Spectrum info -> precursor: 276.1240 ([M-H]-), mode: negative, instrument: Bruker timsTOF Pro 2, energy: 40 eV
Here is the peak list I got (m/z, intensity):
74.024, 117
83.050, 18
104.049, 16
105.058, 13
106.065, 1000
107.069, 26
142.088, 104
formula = C15H19NO4
smiles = Cc1ccc(NC(=O)COC2CCCC2)cc1C(=O)O
